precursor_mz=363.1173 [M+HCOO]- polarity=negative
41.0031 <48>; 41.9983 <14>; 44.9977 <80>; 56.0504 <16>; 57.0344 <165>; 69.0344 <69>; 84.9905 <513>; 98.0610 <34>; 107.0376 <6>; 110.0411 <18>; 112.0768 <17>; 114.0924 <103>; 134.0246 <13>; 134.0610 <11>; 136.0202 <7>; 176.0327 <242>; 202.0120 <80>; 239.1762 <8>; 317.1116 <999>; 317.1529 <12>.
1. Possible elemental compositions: C14H17F3N2O3 (-0.1 ppm), C12H14N8O3 (+0.7 ppm), C9H15FN8O4 (-2.9 ppm), C10H19N6O4P (-4.5 ppm), C22H19Cl (+4.9 ppm); 29 CHNOPSFCl formulas within 5 ppm
2. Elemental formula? C14H17F3N2O3
3. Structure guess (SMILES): CC1(O)CCN(C(=O)Nc2ccc(OC(F)(F)F)cc2)CC1
4. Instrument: Orbitrap ID-X, MSn scans merged into one pseudo-MS2
5. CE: merged NCE 15/20/40/60
